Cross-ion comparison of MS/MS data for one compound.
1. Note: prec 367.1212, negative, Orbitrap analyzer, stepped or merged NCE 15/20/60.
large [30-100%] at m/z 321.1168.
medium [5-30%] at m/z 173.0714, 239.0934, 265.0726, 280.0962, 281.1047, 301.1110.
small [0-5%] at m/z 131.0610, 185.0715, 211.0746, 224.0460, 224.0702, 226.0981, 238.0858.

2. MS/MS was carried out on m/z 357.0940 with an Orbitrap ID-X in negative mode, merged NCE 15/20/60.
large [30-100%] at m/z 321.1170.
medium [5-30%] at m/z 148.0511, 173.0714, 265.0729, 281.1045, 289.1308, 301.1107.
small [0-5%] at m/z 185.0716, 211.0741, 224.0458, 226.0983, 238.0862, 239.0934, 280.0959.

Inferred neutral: 322.1230 from 367.1212 as [M+HCOO]-, 322.1246 from 357.0940 as [M+Cl]-
- Determine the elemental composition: C15H16F2N4O2
- Peak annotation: from the [M+Cl]- precursor, 321.1170 C15H15F2N4O2-, 301.1107 C15H14FN4O2-, 281.1045 C15H13N4O2-, 265.0729 C14H9N4O2-, 173.0714 C10H9N2O-
- Top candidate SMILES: CC(=O)Nc1cc(C(=O)Nc2cnn(C)c2C(F)F)ccc1C
